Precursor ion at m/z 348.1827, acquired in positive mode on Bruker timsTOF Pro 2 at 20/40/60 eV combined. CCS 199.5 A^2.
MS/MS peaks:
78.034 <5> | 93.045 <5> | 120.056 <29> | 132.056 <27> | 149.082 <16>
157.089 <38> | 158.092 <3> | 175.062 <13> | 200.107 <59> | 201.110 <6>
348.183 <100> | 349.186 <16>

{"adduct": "[M+H]+", "neutral_mass": "347.1746", "precursor_ion": "C20H22N5O+", "fragments": "200.107 C13H14NO+; 157.089 C11H11N+; 120.056 C6H6N3+", "formula": "C20H21N5O", "rdbe": "13", "groups": "amide, benzene ring, pyridine, indole", "smiles": "c12ccccn1c(CNC(=O)c1cc3ccc(C(C)(C)C)cc3[nH]1)nn2"}
